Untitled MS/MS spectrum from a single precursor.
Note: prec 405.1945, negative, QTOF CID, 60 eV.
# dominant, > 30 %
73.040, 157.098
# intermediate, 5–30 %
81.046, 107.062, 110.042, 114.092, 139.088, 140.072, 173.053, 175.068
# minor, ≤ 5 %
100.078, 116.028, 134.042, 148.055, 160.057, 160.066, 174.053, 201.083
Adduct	[M+HCOO]-
Formula	C19H25FN4O2
Smiles	CCC(C)C(=O)NCC(=O)NC(C)c1cnn(-c2ccc(F)cc2)c1C
